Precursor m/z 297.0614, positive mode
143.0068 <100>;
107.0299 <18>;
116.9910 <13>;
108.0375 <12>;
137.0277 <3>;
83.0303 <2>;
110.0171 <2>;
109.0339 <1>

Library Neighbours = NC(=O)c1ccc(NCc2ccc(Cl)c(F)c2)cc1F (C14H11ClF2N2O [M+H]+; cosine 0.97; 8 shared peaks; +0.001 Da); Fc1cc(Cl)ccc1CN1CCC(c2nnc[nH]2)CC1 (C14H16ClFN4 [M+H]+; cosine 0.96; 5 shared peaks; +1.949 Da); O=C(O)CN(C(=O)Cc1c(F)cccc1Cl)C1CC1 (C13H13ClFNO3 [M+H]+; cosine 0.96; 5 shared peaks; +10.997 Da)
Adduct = [M+H]+
Neutral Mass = 296.0528
Formula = C14H11ClF2N2O
Fragments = 108.0375 C7H5F+
Rdbe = 9
Smiles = c1cc(C(N)=O)c(F)cc1NCc1ccc(F)c(Cl)c1
Instrument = Bruker timsTOF Pro 2
Collision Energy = 60 eV
